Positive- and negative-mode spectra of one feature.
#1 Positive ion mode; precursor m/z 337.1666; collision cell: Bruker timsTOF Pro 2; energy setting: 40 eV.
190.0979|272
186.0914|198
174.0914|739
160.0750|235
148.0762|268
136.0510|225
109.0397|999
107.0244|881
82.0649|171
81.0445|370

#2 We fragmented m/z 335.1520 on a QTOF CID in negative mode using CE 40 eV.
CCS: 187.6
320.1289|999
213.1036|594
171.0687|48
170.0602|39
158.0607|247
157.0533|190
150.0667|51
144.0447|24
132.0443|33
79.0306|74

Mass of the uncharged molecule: 336.1593 from 337.1666 as [M+H]+; 336.1593 from 335.1520 as [M-H]-.
Question: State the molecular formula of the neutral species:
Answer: C19H20N4O2
Question: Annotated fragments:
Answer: from the [M-H]- precursor, 320.1289 C18H16N4O2-, 213.1036 C13H13N2O-, 158.0607 C10H8NO-, 150.0667 C7H8N3O-, 79.0306 C4H3N2-
Question: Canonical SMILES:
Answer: COc1ccc2[nH]cc(C3CCN(C(=O)c4ccnnc4)CC3)c2c1
